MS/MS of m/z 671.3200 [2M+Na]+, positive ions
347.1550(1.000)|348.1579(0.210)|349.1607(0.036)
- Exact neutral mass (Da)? 324.1649
- Formula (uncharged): C17H22F2N2O2
- Which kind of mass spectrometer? Bruker timsTOF Pro 2
- CE: 20 eV
- CCS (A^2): 242.1
